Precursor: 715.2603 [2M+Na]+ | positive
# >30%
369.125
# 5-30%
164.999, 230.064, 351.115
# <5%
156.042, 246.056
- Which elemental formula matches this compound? C18H22N2O3S
- What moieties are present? amide, methoxy, benzene ring, thiophene
- SMILES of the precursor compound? CCCN(CC(=O)Nc1ccccc1OC)C(=O)c1ccc(C)s1
- Instrument: Bruker timsTOF Pro 2
- Which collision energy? 60 eV
- CCS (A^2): 265.0
